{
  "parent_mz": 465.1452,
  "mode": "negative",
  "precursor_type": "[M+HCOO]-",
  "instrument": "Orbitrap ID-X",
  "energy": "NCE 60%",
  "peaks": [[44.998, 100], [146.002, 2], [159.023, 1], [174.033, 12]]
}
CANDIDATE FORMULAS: C17H18F2N8O3 (0.0 ppm), C18H30FN2O2PS2 (-0.1 ppm), C19H30ClO6P (+0.3 ppm), C19H24N4O5S (+0.6 ppm), C17H31Cl2FO6 (-2.8 ppm); 97 CHNOPSFCl formulas within 5 ppm
FORMULA: C19H24N4O5S
SMILES: C1CN(S(=O)(=O)c2cn(CC)cn2)CCC1C(=O)NCc1ccc2c(c1)OCO2
NAME: N-[(2H-1,3-BENZODIOXOL-5-YL)METHYL]-1-[(1-ETHYL-1H-IMIDAZOL-4-YL)SULFONYL]PIPERIDINE-4-CARBOXAMIDE
